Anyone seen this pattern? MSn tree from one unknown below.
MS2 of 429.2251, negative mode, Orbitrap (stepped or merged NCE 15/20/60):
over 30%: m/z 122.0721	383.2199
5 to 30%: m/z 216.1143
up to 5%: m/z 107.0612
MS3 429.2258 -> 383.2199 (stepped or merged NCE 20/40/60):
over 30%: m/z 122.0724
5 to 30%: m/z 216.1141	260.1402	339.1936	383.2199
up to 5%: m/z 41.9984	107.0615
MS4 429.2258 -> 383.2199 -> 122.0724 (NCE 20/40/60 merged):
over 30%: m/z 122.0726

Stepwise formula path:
C21H29N6O4- -(CH2O2)-> C20H27N6O2- -(C14H19N3O2)-> C6H8N3-
Adduct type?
[M+HCOO]-
Deduce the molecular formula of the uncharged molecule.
C20H28N6O2
Write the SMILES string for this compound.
CC1Cc2c(C(=O)N3CCC(n4nnc5c4CCCC5)CC3)n[nH]c2C(C)O1
